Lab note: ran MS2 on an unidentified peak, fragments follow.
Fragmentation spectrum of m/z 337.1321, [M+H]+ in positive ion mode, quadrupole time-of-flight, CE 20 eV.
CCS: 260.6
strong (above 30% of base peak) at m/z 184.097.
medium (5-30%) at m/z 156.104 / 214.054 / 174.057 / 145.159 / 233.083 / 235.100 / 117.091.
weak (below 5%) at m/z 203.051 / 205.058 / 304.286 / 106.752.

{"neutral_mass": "336.1241", "precursor_ion": "C17H22ClN2O3+", "fragments": "235.100 C13H16ClN2+, 233.083 C13H14ClN2+, 184.097 C9H14NO3+, 156.104 C8H14NO2+, 117.091 C6H13O2+", "formula": "C17H21ClN2O3", "groups": "amide, lactam, methoxy, benzene ring, aryl chloride", "smiles": "COC1CCCCN(CC(=O)N2Cc3ccc(Cl)cc3C2)C1=O"}
